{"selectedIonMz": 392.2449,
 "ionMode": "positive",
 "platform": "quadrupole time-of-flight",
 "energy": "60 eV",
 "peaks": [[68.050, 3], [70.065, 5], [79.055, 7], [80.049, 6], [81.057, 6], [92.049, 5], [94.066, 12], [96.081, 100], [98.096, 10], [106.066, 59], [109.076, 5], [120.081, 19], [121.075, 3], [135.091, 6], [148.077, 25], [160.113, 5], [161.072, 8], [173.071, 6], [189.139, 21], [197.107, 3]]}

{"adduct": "[M+H]+", "formula": "C23H29N5O", "name": "9-methyl-2-{[methyl({1-[2-(pyridin-4-yl)ethyl]piperidin-4-yl})amino]methyl}-4H-pyrido[1,2-a]pyrimidin-4-one", "smiles": "Cc1cccn2c(=O)cc(CN(C)C3CCN(CCc4ccncc4)CC3)nc12"}
